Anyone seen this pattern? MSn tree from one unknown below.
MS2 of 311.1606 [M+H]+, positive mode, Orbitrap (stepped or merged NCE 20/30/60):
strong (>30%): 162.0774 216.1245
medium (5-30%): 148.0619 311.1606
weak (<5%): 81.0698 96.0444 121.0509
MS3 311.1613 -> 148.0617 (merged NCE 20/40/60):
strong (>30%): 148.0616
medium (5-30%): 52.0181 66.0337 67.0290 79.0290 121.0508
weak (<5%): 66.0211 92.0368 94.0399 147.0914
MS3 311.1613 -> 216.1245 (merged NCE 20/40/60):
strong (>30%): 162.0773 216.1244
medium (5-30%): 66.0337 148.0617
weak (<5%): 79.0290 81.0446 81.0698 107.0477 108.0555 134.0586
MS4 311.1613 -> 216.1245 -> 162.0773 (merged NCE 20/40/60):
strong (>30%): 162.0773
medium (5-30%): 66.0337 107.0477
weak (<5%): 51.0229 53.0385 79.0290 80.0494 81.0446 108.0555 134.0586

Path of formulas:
C16H19N6O+ -(C10H13NO)-> C6H6N5+
C16H19N6O+ -(C5H5NO)-> C11H14N5+ -(C4H6)-> C7H8N5+
Give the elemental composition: C16H18N6O
Resolved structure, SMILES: c1cc(OCC2CCCN(c3ccc4nncn4n3)C2)ccn1
